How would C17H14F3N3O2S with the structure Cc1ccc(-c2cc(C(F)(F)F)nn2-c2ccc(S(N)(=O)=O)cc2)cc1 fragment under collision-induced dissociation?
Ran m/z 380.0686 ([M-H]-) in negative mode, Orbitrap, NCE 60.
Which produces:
- >30%: 68.996
- 5-30%: 159.036 79.981 276.094 77.965 225.064 139.030 247.111
